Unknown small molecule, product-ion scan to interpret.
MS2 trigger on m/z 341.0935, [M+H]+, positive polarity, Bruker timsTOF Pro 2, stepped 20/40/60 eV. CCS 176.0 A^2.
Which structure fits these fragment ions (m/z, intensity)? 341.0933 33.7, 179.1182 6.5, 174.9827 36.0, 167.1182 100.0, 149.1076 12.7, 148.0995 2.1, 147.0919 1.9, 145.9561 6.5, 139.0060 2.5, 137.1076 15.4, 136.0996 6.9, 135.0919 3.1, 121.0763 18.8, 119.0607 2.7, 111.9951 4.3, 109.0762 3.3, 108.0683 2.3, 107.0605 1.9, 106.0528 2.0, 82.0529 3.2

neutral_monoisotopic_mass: 340.0858. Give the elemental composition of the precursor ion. C15H19Cl2N4O+. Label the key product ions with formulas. 174.9827 C6H5Cl2N2+; 167.1182 C9H15N2O+; 121.0763 C7H9N2+. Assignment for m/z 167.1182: C9H15N2O+. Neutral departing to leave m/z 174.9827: C9H14N2O. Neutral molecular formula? C15H18Cl2N4O. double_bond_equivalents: 8. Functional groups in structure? aniline nitrogen, pyridine, imidazole, aryl chloride. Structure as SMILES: n1(CC)ccnc1C1OCCC1CNc1ncc(Cl)cc1Cl.
